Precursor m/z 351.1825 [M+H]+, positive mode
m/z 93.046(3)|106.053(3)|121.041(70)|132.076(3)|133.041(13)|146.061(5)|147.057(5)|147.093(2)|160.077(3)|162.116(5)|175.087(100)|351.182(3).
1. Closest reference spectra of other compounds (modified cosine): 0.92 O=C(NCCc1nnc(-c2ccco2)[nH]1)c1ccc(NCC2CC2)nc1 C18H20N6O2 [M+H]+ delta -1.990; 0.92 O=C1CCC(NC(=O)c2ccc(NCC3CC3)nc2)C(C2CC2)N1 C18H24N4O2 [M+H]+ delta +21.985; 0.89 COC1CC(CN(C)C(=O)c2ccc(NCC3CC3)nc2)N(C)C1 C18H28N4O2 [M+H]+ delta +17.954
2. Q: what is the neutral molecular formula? C20H22N4O2
3. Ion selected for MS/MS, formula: C20H23N4O2+
4. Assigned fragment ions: 175.087 C10H11N2O+; 147.057 C8H7N2O+; 146.061 C9H8NO+; 133.041 C7H5N2O+; 121.041 C6H5N2O+; 106.053 C6H6N2+
5. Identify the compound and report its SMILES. O=C(NCCC1C(=O)Nc2ccccc21)c1ccc(NCC2CC2)nc1
6. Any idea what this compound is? 6-[(cyclopropylmethyl)amino]-N-[2-(2-oxo-2,3-dihydro-1H-indol-3-yl)ethyl]pyridine-3-carboxamide
7. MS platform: Bruker timsTOF Pro 2
8. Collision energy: 40 eV
9. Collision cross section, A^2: 194.7
